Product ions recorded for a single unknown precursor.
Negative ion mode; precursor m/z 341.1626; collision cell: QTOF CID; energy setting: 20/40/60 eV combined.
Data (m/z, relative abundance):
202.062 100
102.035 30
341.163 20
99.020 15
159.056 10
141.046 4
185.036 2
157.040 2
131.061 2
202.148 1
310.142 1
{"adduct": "[M-H]-", "formula": "C18H22N4O3", "smiles": "N#Cc1ccc(C(=O)NCC(=O)NCCC(=O)N2CCCCC2)cc1", "name": "2-[(4-cyanophenyl)formamido]-N-[3-oxo-3-(piperidin-1-yl)propyl]acetamide"}
